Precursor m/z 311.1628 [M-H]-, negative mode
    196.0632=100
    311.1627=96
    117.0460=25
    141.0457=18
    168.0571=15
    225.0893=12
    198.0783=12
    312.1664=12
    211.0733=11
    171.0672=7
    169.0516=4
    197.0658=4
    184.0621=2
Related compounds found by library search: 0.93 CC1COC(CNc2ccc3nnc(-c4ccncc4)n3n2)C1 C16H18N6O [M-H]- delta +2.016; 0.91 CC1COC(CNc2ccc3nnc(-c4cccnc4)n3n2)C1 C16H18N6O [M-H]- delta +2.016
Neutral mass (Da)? 312.1699
Possible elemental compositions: C16H20N6O (+0.7 ppm), C11H20F4N6 (+4.9 ppm), C15H24N2O5 (+5.0 ppm), C12H26ClFN4O2 (-8.8 ppm); 28 CHNOPSFCl formulas within 10 ppm
Give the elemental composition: C16H20N6O
What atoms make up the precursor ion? C16H19N6O-
Major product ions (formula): 225.0893 C11H9N6-, 211.0733 C10H7N6-, 198.0783 C10H8N5-, 196.0632 C10H6N5-
Any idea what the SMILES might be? CC(C)CC(O)CNc1ccc2nnc(-c3ccncc3)n2n1
Instrument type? Bruker timsTOF Pro 2
CE: 20/40/60 eV combined
CCS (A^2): 177.5
